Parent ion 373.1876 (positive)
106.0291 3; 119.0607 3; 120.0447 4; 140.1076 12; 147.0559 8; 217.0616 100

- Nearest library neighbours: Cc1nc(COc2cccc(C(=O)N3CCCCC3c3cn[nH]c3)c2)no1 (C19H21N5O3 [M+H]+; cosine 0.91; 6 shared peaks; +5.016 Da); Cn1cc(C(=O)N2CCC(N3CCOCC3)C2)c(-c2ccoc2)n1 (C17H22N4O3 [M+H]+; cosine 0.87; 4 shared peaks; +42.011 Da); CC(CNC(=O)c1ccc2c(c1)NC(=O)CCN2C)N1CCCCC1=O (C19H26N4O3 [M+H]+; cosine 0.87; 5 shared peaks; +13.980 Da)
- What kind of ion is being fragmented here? [M+H]+
- Assigned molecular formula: C19H24N4O4
- Putative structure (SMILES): Cc1nc(COc2cccc(C(=O)NCC3CN(C4CC4)CCO3)c2)no1
- Which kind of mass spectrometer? Bruker timsTOF Pro 2
- Collision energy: 40 eV
- Collision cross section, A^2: 190.4
